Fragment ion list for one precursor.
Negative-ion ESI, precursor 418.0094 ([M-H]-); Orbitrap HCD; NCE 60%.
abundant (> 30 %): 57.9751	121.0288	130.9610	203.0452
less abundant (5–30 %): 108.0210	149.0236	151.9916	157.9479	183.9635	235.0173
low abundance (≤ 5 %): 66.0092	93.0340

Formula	C18H14ClN3O3S2
Smiles	O=C(Nc1nnc(SCc2ccccc2Cl)s1)C1COc2ccccc2O1
